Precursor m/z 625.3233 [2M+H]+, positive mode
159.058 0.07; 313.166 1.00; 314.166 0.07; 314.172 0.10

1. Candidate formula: C17H20N4O2
2. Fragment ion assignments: 313.166 C17H21N4O2+
3. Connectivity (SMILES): n1cccc2c(CC(=O)NCC(C)c3c(C)noc3C)c[nH]c12
4. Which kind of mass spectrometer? Bruker timsTOF Pro 2
5. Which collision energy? 20 eV
6. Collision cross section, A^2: 235.4
